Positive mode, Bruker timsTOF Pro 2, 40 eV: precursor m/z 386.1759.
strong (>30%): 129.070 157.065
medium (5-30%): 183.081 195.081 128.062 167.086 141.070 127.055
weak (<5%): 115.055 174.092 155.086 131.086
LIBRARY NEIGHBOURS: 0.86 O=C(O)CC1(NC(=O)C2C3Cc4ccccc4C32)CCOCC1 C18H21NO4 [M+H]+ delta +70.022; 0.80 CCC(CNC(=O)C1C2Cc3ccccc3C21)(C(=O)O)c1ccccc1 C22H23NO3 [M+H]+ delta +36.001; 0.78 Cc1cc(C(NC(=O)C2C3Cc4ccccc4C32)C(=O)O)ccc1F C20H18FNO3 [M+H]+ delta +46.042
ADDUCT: [M+H]+
NEUTRAL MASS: 385.1678
CANDIDATE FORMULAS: C17H25ClFN5O2 (+1.4 ppm), C25H23NO3 (+2.2 ppm), C11H25F5N5O2P (+5.2 ppm), C15H29FNO7P (+5.3 ppm), C14H25F2N3O7 (+6.7 ppm); 80 CHNOPSFCl formulas within 10 ppm
FORMULA: C25H23NO3
FRAGMENTS: 195.081 C14H11O+; 183.081 C13H11O+; 167.086 C13H11+; 157.065 C11H9O+; 141.070 C11H9+; 129.070 C10H9+; 128.062 C10H8+; 127.055 C10H7+
GROUPS: carboxylic acid; amide; benzene ring
SMILES: O=C(O)C(CNC(=O)C1C2Cc3ccccc3C21)Cc1ccc2ccccc2c1
